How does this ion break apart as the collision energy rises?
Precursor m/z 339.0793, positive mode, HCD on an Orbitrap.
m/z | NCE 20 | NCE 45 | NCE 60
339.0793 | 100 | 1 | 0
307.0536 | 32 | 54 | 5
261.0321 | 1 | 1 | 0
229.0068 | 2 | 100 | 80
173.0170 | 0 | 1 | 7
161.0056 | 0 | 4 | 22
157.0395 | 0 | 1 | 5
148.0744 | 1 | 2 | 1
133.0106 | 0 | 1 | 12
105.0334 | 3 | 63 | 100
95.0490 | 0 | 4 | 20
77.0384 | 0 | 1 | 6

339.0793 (C18H15N2O3S+) rules the low-energy spectrum, and 105.0334 (C7H5O+) rules the high-energy one.
1. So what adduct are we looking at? [M+H]+
2. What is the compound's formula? C18H14N2O3S
3. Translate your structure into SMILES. c1(-c2nc(NC(=O)OC)sc2C(=O)c2ccccc2)ccccc1
